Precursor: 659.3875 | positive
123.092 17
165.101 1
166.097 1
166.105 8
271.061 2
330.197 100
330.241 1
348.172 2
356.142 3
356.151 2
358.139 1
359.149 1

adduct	[2M+H]+
formula	C19H24FN3O
precursor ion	C38H49F2N6O2+
groups	amide, benzene ring, pyrazole, aryl fluoride
smiles	Cc1n[nH]c(C)c1C(C)CC(=O)N1CCc2cc(F)ccc2C1C
name	3-(3,5-dimethyl-1H-pyrazol-4-yl)-1-(6-fluoro-1-methyl-1,2,3,4-tetrahydroisoquinolin-2-yl)butan-1-one
instrument	Bruker timsTOF Pro 2
collision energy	20/40/60 eV combined
ccs	252.0
